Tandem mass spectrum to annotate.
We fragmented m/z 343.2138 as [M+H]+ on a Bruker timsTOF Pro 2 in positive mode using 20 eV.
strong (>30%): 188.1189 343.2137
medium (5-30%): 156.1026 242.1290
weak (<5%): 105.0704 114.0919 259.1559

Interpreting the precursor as [M+H]+ gives M = 343.2138 - 1.0073, i.e. 342.2065 Da.
Candidates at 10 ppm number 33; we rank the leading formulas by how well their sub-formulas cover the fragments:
C17H31N2O3P -2.1 ppm, 100%
C18H31ClN2O2 -2.6 ppm, 100%
C19H26N4O2 +2.8 ppm, 100%
C12H23FN10O +7.3 ppm, 100%
Result: C19H26N4O2 (+2.8 ppm, RDBE 9). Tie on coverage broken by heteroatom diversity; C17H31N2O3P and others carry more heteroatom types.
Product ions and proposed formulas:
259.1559 C14H19N4O+, loss of C5H8O
242.1290 C14H16N3O+, loss of C5H11NO
188.1189 C11H14N3+, loss of C8H13NO2
156.1026 C8H14NO2+, loss of C11H13N3
114.0919 C6H12NO+, loss of C13H15N3O
105.0704 C8H9+, loss of C11H18N4O2
Matched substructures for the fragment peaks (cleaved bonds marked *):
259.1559 *NCCC(=O)Nc1ccnn1CCc1ccccc1
242.1290 *CCC(=O)Nc1ccnn1CCc1ccccc1
188.1189 *Nc1ccnn1CCc1ccccc1
156.1026 *C(=O)CCNC(=O)C(C)(C)C
Pretty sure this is c1cc(NC(=O)CCNC(=O)C(C)(C)C)n(CCc2ccccc2)n1 - formula checks out as C19H26N4O2.
